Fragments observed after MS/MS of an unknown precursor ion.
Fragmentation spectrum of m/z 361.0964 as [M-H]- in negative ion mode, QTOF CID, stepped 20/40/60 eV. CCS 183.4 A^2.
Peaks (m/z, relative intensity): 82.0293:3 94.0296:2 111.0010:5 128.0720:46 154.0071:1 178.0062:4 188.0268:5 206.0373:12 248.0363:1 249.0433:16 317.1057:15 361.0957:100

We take [M-H]-, so the intact neutral weighs 361.0964 + 1.0073 = 362.1037 Da.
116 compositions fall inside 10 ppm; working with C18H19ClN2O4 (+0.9 ppm; RDBE 10).
Assign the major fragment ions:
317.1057 C17H18ClN2O2-, loss of carbon dioxide (CO2)
249.0433 C12H10ClN2O2-, loss of C6H8O2
206.0373 C11H9ClNO-, loss of C7H9NO3
188.0268 C11H7ClN-, loss of C7H11NO4
128.0720 C6H10NO2-, loss of C12H8ClNO2
Structural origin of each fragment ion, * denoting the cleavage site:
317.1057 *C1(C)CCN(C(=O)CCc2ncc(-c3ccc(Cl)cc3)o2)C1
249.0433 *N(*)C(=O)CCc1ncc(-c2ccc(Cl)cc2)o1
206.0373 *CCc1ncc(-c2ccc(Cl)cc2)o1
128.0720 *N1CCC(C)(C(=O)O)C1
Correct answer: CC1(C(=O)O)CCN(C(=O)CCc2ncc(-c3ccc(Cl)cc3)o2)C1 with formula C18H19ClN2O4
